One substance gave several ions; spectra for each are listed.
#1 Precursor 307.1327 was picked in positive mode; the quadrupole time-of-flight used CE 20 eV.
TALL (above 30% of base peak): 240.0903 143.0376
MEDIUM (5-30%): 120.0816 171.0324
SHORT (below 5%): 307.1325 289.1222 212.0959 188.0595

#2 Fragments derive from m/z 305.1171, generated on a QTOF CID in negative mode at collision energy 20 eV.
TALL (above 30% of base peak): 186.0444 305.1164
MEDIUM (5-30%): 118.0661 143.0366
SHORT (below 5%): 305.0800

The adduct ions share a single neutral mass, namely 306.1254 from 307.1327 as [M+H]+, 306.1244 from 305.1171 as [M-H]-.
{"formula": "C15H19ClN4O", "fragments": "from the [M-H]- precursor, 186.0444 C7H9ClN3O-; 118.0661 C8H8N-", "smiles": "O=C(Cn1nc(C)c(Cl)c1C)N1CCCC1c1ccc[nH]1"}
